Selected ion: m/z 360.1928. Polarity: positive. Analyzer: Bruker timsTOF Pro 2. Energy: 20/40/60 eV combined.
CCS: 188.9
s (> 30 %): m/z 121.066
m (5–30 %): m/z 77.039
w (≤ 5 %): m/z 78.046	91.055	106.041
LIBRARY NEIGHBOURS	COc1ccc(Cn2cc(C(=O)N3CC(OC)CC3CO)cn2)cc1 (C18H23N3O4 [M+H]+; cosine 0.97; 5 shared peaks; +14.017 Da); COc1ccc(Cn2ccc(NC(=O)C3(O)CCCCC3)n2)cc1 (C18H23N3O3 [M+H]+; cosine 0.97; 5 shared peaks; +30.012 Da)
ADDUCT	[M+H]+
CANDIDATE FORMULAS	C11H27ClFN7O3 (+2.0 ppm), C19H25N3O4 (+2.8 ppm), C13H27F2N3O6 (-3.5 ppm), C12H30N3O7P (+9.4 ppm); 49 CHNOPSFCl formulas within 10 ppm
FORMULA	C19H25N3O4
FRAGMENTS	121.066 C8H9O+, 91.055 C7H7+, 77.039 C6H5+
DIAGNOSTIC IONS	121.066 = methoxybenzyl, 91.055 = benzyl/tropylium, 77.039 = phenyl
GROUPS	amide; alcohol; methoxy; benzene ring; pyrazole
NAME	rac-N-[(1R,2R)-2-hydroxy-4-[(1H-pyrazol-1-yl)methyl]cyclopentyl]-2-[(4-methoxyphenyl)methoxy]acetamide
SMILES	COc1ccc(COCC(=O)NC2CC(Cn3cccn3)CC2O)cc1
